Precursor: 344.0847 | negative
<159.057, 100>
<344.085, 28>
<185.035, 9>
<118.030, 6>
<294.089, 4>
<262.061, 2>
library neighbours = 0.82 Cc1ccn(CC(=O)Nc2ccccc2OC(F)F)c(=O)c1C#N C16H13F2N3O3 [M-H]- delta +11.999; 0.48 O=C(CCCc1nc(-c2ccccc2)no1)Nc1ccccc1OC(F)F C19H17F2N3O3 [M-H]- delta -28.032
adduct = [M-H]-
formula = C17H13F2N3O3
fragments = 294.089 C16H12N3O3-; 185.035 C10H5N2O2-; 159.057 C9H7N2O-; 118.030 C7H4NO-
smiles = c1ccc2c(=O)[nH]nc(CC(=O)Nc3ccccc3OC(F)F)c2c1
instrument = Bruker timsTOF Pro 2
collision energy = 20 eV
ccs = 173.7
